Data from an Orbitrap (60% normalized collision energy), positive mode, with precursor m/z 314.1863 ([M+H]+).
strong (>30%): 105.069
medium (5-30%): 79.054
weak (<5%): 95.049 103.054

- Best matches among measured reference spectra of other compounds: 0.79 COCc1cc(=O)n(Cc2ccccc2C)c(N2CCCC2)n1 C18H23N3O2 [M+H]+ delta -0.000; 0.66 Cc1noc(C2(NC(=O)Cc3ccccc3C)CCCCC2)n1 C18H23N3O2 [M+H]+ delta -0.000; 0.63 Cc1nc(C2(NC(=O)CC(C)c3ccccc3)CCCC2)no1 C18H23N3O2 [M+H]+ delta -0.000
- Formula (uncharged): C18H23N3O2
- Main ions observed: 105.069 C8H9+; 103.054 C8H7+; 79.054 C6H7+
- Predicted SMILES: Cc1ccccc1Cn1nc(C)c(NC(=O)C2CCCO2)c1C
